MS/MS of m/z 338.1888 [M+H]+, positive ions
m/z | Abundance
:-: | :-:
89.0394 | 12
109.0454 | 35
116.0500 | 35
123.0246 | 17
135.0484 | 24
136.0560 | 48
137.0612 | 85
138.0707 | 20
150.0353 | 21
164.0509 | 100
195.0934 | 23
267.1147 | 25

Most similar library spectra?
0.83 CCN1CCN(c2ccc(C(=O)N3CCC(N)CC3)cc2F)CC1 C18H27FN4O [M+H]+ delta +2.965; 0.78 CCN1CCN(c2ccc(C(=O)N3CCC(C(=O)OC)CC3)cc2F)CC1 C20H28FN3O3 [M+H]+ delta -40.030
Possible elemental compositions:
C17H24FN3O3 (+4.0 ppm), C14H29Cl2N5 (+4.5 ppm), C20H23N3O2 (+7.4 ppm), C12H27N5O4S (+9.3 ppm); 31 CHNOPSFCl formulas within 10 ppm
Which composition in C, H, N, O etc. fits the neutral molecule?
C17H24FN3O3
Does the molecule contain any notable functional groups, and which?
carboxylic acid; amide; tertiary amine; aniline nitrogen; benzene ring; piperazine; aryl fluoride
Which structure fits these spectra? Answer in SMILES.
CCN1CCN(c2ccc(C(=O)N(C)CCC(=O)O)cc2F)CC1
Any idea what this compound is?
3-{1-[4-(4-ethylpiperazin-1-yl)-3-fluorophenyl]-N-methylformamido}propanoic acid
Instrument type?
Bruker timsTOF Pro 2
Collision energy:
60 eV
CCS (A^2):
191.7
